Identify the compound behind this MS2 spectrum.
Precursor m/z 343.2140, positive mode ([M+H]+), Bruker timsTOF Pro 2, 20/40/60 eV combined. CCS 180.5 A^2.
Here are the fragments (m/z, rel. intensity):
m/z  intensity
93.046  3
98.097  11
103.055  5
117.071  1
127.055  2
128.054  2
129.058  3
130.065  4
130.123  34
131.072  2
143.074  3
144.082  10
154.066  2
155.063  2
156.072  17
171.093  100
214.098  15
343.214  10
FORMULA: C19H26N4O2
SMILES: COC1CN(C(=O)NC(C)c2ccccc2-n2cccn2)CCC1C
